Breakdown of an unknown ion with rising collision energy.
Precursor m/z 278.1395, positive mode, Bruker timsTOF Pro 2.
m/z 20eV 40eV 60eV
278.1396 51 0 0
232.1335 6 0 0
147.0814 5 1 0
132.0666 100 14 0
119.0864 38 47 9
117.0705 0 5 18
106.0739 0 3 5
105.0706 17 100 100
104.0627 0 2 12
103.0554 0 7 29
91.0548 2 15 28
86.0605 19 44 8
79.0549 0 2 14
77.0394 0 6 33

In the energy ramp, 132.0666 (C5H10NO3+) starts as the base peak and 105.0706 (C8H9+) ends as it.
1. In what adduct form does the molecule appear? [M+H]+
2. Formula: C15H19NO4
3. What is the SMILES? Cc1ccccc1CCC(=O)N1CCOC(C(=O)O)C1
